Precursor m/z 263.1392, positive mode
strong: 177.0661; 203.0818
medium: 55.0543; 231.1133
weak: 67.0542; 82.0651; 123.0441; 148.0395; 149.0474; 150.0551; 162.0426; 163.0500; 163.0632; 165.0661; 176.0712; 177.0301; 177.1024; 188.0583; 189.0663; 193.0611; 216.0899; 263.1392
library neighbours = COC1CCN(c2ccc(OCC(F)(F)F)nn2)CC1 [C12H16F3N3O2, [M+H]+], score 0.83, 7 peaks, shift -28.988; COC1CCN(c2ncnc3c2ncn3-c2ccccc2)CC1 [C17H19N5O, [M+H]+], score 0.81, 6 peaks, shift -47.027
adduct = [M+H]+
neutral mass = 262.1317
formula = C14H18N2O3
smiles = C1CN(c2nc3cc(OC)ccc3o2)CCC1OC
instrument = Orbitrap ID-X
collision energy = 45% (normalized)
